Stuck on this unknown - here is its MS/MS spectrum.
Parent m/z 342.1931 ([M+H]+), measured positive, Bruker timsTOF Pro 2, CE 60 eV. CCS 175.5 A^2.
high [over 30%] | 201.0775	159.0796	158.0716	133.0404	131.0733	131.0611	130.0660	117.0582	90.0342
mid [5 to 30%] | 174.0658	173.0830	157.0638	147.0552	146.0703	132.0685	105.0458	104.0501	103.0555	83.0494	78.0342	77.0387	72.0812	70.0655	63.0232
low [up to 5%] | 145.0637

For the [M+H]+ case the neutral comes to 342.1931 - 1.0073 = 341.1858 Da.
Elemental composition C18H23N5O2 (+1.9 ppm, RDBE 10), picked from 33 formulas within 10 ppm.
Fragment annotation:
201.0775 C10H9N4O+, loss of C8H15NO
158.0716 C9H8N3+, loss of C9H16N2O2
133.0404 C7H5N2O+, loss of C11H19N3O
131.0733 C9H9N+, loss of C9H15N4O2
117.0582 C8H7N+, loss of C10H17N4O2
Substructure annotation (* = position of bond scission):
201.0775 *C(=O)NCc1ccnc(-n2cccn2)c1
158.0716 *Cc1ccnc(-n2cccn2)c1
133.0404 *C(=O)NCc1ccnc(*)c1
Solution: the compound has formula C18H23N5O2 and SMILES O=C(NCc1ccnc(-n2cccn2)c1)N(CC1CCOC1)C1CC1.
